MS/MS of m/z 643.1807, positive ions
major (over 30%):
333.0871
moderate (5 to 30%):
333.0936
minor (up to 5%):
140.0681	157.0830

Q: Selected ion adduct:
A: [2M+Na]+
Q: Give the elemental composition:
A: C15H16F2N2OS
Q: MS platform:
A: Bruker timsTOF Pro 2
Q: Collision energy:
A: 60 eV
Q: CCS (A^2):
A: 229.0
